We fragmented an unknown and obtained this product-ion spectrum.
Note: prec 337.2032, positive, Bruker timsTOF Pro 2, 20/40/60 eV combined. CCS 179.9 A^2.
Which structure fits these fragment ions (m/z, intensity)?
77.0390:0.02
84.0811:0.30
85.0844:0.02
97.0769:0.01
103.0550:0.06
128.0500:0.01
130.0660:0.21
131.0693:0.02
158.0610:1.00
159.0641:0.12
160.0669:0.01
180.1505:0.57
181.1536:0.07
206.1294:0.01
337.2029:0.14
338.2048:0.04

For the [M+H]+ case the neutral comes to 337.2032 - 1.0073 = 336.1959 Da.
Accurate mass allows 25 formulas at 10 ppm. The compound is C20H24N4O (+2.7 ppm, 11 rings plus double bonds).
The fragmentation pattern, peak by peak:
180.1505 C10H18N3+, loss of C10H7NO
158.0610 C10H8NO+, loss of C10H17N3
130.0660 C9H8N+, loss of C11H17N3O; indolylmethyl (quinolinium)
84.0811 C5H10N+, loss of C15H15N3O; tetrahydropyridinium (piperidine type)
Cleavage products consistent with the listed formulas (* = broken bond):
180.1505 *N1CCCC(n2nc(C)cc2C)C1
158.0610 *C(=O)c1c(C)[nH]c2ccccc12
130.0660 *c1c(C)[nH]c2ccccc12
84.0811 *C1CCCN(*)C1
Everything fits Cc1cc(C)n(C2CCCN(C(=O)c3c(C)[nH]c4ccccc34)C2)n1, a C20H24N4O molecule.
